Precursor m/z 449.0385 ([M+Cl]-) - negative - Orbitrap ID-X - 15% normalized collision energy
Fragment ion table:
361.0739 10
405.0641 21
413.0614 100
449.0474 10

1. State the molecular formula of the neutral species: C19H19BrN4O2
2. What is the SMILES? O=C(Cn1c(=O)n(C2CCCC2)c2ncccc21)Nc1ccc(Br)cc1
3. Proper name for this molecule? N-(4-BROMOPHENYL)-2-{3-CYCLOPENTYL-2-OXO-1H,2H,3H-IMIDAZO[4,5-B]PYRIDIN-1-YL}ACETAMIDE
